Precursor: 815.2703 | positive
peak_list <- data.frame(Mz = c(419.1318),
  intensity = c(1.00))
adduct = [2M+Na]+
formula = C18H19F3N4O3
rdbe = 10
instrument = Bruker timsTOF Pro 2
collision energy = 20 eV
ccs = 270.1
